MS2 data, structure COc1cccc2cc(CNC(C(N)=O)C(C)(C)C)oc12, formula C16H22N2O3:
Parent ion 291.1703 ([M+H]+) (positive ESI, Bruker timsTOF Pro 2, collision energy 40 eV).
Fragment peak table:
moz: [161.0606, 146.0370, 118.0422]
h: [1.00, 0.12, 0.11]
Ion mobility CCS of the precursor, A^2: 170.4
